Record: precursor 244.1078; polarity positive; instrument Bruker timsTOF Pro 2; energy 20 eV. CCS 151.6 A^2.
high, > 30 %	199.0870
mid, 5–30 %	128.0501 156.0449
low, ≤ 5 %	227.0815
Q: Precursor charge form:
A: [M+H]+
Q: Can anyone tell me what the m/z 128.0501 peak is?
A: C9H6N+
Q: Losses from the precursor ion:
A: CH3NO (formamide (or NH3 + CO)) to 199.0870
Q: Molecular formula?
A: C13H13N3O2
Q: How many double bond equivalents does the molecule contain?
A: 9
Q: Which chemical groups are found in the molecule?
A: amide, benzene ring, pyridine
Q: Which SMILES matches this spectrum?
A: CC(NC(=O)c1nccc2ccccc12)C(N)=O
